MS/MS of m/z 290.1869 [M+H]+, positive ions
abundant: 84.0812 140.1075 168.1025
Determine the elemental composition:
C16H23N3O2
For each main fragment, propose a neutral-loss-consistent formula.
168.1025 C9H14NO2+, 140.1075 C8H14NO+, 84.0812 C5H10N+
Putative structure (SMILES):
CCC(=O)N1CCCCC1C(=O)NCc1ncccc1C
Substance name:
N-[(3-methylpyridin-2-yl)methyl]-1-propanoylpiperidine-2-carboxamide
Which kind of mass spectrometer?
Bruker timsTOF Pro 2
Which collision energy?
20/40/60 eV combined
Collision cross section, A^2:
165.1
